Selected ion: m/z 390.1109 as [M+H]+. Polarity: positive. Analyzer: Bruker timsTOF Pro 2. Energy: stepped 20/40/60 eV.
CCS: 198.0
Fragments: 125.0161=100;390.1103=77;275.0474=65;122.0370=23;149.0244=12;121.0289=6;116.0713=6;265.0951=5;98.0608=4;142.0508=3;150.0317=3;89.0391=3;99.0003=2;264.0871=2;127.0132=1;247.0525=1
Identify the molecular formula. C20H20ClNO5. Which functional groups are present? carboxylic acid, amide, methoxy, benzene ring, pyrrolidine, aryl chloride. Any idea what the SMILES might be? c1cc(COc2ccc(C(=O)N3CCC(C(=O)O)C3)cc2OC)ccc1Cl. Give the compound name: 1-{4-[(4-chlorophenyl)methoxy]-3-methoxybenzoyl}pyrrolidine-3-carboxylic acid.
